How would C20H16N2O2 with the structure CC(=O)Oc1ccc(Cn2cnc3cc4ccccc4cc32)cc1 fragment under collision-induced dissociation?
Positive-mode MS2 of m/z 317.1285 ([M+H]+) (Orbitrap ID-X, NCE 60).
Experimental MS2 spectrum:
strong (>30%): 121.0645 [C8H9O+] 149.0594 [C9H9O2+]
medium (5-30%): 168.0681 [C11H8N2+]
weak (<5%): 91.0539 [C7H7+] 118.0411 [C8H6O+]
